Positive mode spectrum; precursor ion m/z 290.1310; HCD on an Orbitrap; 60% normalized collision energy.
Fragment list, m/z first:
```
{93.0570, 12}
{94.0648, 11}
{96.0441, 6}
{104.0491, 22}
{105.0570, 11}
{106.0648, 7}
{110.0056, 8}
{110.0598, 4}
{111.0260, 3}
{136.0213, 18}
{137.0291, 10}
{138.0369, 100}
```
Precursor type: [M+H]+
Assign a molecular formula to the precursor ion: C15H20N3OS+
Calculated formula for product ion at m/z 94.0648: C6H8N+
The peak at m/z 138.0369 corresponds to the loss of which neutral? C8H12N2O
Neutral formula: C15H19N3OS
DBE: 8
Which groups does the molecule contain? amide, nitrile, thioether, pyridine, piperidine
Proposed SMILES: CCSc1cccnc1C(=O)N1CCC(C)(C#N)CC1
